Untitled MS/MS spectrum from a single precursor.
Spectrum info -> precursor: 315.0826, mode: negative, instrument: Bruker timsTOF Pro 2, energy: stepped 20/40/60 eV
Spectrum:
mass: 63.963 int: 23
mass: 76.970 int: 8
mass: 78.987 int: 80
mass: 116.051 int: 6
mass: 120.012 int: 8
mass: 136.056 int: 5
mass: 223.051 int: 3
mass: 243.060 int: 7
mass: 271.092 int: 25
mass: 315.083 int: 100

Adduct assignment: [M-H]-. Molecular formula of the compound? C13H17FN2O4S. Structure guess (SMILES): C1CN(Cc2ccc(C(=O)O)cc2F)CCN1S(C)(=O)=O.
